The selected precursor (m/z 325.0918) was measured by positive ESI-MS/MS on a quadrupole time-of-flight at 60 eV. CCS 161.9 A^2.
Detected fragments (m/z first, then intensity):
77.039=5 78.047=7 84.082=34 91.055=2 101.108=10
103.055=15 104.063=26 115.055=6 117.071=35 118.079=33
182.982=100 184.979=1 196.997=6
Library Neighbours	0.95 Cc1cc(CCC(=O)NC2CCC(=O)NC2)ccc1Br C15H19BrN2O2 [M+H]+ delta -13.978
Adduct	[M+H]+
Formula	C15H21BrN2O
Smiles	Cc1cc(CCC(=O)N2CCC(CN)C2)ccc1Br
